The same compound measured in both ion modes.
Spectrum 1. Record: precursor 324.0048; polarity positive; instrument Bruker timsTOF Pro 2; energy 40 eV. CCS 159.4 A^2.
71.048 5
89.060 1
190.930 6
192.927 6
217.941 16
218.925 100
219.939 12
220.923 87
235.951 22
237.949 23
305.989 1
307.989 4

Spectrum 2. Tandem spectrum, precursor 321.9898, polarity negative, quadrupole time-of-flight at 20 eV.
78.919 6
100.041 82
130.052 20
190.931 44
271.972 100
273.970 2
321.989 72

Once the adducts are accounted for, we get 322.9975 from 324.0048 as [M+H]+; 322.9971 from 321.9898 as [M-H]-.
{"formula": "C11H12BrF2NO3", "fragments": "from the [M-H]- precursor, 271.972 C10H8BrFNO2-, 190.931 C6H2BrF2-, 130.052 C5H8NO3-, 100.041 C4H6NO2-, 78.919 Br-", "smiles": "CC(CO)(CO)NC(=O)c1cc(F)cc(Br)c1F", "name": "3-bromo-N-(1,3-dihydroxy-2-methylpropan-2-yl)-2,5-difluorobenzamide"}
